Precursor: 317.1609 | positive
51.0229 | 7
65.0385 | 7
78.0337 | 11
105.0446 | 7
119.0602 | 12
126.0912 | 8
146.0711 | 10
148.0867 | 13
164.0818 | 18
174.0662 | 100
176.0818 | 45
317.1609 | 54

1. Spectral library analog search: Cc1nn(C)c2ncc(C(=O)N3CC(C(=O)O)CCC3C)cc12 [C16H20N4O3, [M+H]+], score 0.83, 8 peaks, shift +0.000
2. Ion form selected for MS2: [M+H]+
3. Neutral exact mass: 316.1535
4. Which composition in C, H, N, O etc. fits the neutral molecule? C16H20N4O3
5. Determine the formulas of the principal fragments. 176.0818 C9H10N3O+, 174.0662 C9H8N3O+, 148.0867 C8H10N3+, 146.0711 C8H8N3+, 126.0912 C7H12NO+, 78.0337 C5H4N+, 65.0385 C5H5+, 51.0229 C4H3+
6. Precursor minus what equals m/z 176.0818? C7H11NO2
7. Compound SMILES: Cc1nn(C)c2ncc(C(=O)N3CCCC(CC(=O)O)C3)cc12
8. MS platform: Orbitrap ID-X, MSn scans merged into one pseudo-MS2
9. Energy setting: merged NCE 20/40/45/60
